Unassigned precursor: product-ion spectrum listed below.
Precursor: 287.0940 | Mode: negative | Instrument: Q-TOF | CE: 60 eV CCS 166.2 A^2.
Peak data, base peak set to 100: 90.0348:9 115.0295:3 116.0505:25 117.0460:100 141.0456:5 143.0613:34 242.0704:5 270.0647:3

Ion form [M-H]-; neutral M computed as 287.0940 + 1.0073 = 288.1013.
Formula: C17H12N4O, +0.6 ppm, RDBE 14 (one of 38 candidates at 10 ppm).
Identify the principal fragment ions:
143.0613 C9H7N2-, loss of C8H4N2O
141.0456 C9H5N2-, loss of C8H6N2O
117.0460 C7H5N2-, loss of C10H6N2O
Substructures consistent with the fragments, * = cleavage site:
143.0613 *Nc1cnc2ccccc2c1
141.0456 *Nc1cnc2ccccc2c1
117.0460 *c1cccc2cn[nH]c12
Solution: N-(quinolin-3-yl)-1H-indazole-7-carboxamide (C17H12N4O), SMILES O=C(Nc1cnc2ccccc2c1)c1cccc2cn[nH]c12.
